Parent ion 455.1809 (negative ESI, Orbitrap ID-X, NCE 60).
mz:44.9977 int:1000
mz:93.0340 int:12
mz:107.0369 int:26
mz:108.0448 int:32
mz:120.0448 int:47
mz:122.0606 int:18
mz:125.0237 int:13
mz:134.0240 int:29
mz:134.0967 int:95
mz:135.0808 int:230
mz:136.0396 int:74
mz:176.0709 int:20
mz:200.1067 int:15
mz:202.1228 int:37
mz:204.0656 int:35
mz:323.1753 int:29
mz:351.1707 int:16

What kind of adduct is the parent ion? [M+HCOO]-. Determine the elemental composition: C23H26N2O5. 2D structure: CC(C)c1ccc(OCC(=O)NCC2CC(=O)N(c3ccc4c(c3)OCO4)C2)cc1.
